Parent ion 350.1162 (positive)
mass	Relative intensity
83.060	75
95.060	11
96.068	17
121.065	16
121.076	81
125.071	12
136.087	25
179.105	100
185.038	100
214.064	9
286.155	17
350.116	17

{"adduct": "[M+H]+", "candidate_formulas": "C16H19N3O4S (-2.0 ppm), C9H22ClFN5O4P (+2.1 ppm), C15H22F2NO2PS (+3.5 ppm), C8H18ClF2N7O4 (+3.5 ppm), C16H16FN3O5 (+4.4 ppm); 45 CHNOPSFCl formulas within 5 ppm", "formula": "C16H19N3O4S", "fragments": "185.038 C7H9N2O2S+; 121.065 C8H9O+; 83.060 C4H7N2+", "groups": "amide; sulfone; benzene ring; imidazole", "smiles": "Cc1ccccc1OCC(=O)N1CC(S(=O)(=O)c2nccn2C)C1", "instrument": "Orbitrap ID-X", "collision_energy": "NCE 30%"}
